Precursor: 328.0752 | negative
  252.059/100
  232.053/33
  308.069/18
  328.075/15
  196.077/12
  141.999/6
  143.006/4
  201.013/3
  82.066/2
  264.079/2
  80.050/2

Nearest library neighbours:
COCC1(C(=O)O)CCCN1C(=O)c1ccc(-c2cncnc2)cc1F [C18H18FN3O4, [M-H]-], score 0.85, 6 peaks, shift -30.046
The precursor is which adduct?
[M-H]-
Monoisotopic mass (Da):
329.0830
Molecular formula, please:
C15H17ClFNO4
Give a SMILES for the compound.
COCC1(C(=O)O)CCCN1C(=O)c1ccc(C)c(Cl)c1F
Which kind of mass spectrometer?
Bruker timsTOF Pro 2
Which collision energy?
stepped 20/40/60 eV
Collision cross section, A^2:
171.2
